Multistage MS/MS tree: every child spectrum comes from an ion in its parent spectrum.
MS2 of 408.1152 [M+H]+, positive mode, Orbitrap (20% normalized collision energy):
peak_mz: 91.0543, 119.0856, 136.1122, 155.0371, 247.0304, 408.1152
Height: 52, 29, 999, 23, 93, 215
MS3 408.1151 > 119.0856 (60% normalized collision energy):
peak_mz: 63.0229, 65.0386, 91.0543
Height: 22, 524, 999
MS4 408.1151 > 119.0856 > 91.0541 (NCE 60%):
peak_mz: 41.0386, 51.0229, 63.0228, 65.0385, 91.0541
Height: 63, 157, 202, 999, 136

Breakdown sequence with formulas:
C19H23ClN3O3S+ -(C10H12ClN3O3S)-> C9H11+ -(C2H4)-> C7H7+
Which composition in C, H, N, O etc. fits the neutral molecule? C19H22ClN3O3S
Structure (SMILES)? c1(CCCNC(=O)Nc2ccc(Cl)c(N3CCCS3(=O)=O)c2)ccccc1
